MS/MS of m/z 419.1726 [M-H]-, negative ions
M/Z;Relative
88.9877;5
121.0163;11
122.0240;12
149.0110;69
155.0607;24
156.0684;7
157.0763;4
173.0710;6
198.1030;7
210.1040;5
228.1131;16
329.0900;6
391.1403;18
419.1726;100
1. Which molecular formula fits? C23H24N4O4
2. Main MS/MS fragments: 391.1403 C21H19N4O4-; 228.1131 C13H14N3O-; 198.1030 C12H12N3-; 155.0607 C10H7N2-; 122.0240 C6H4NO2-
3. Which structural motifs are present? amide, benzene ring, morpholine, pyrazole
4. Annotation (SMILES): O=C(Cn1cc(-c2ccccc2)c(N2CCOCC2)n1)Nc1ccc2c(c1)OCCO2
5. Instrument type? Orbitrap ID-X
6. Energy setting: NCE 20/45/60 merged
